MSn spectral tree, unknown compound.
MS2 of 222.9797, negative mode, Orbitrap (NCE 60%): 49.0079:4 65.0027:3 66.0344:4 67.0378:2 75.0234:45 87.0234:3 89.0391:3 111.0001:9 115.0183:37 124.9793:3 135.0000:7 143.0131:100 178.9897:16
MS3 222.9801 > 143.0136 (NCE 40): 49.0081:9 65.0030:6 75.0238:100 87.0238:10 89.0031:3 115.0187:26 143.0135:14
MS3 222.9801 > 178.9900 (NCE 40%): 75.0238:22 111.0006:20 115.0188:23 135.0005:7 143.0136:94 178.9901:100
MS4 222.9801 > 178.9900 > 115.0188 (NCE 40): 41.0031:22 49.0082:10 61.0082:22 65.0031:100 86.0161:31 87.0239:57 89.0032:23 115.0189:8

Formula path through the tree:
C10H4ClO4- -(CHClO2)-> C9H3O2-
C10H4ClO4- -(CO2)-> C9H4ClO2- -(CHClO)-> C8H3O-
1. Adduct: [M-H]-
2. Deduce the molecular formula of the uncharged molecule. C10H5ClO4
3. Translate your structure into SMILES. O=C(O)c1cc(=O)c2ccc(Cl)cc2o1
